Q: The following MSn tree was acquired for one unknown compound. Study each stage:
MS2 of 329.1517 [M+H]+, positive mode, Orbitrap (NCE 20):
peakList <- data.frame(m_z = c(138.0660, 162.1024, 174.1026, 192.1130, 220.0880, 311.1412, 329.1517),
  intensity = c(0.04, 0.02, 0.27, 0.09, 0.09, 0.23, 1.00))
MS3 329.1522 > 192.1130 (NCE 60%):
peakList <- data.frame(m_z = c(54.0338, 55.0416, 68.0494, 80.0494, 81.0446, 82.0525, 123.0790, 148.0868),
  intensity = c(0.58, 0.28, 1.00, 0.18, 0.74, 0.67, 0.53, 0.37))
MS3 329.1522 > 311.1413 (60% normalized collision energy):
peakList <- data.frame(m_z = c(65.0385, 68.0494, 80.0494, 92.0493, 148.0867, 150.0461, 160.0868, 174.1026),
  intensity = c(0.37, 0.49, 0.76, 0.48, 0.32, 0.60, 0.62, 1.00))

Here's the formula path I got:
C16H18FN6O+ -(C6H4FN3)-> C10H14N3O+
C16H18FN6O+ -(H2O)-> C16H16FN6+
1. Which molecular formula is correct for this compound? C16H17FN6O
2. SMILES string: N#Cc1cnc(NCC2CCC(c3nc(C4CC4)n[nH]3)O2)c(F)c1
